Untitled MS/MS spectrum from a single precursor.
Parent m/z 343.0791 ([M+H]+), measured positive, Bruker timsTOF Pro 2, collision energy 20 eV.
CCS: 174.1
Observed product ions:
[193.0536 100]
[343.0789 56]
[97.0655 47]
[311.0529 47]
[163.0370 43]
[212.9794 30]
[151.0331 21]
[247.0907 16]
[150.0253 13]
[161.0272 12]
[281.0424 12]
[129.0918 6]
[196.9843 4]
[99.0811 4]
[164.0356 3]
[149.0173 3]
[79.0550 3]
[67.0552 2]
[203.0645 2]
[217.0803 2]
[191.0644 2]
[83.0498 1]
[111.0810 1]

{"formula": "C14H18N2O4S2", "name": "N-(1,2-benzothiazol-3-yl)-2-methoxy-2-(oxolan-3-yl)ethane-1-sulfonamide", "smiles": "s1nc(NS(=O)(=O)CC(OC)C2CCOC2)c2ccccc12"}
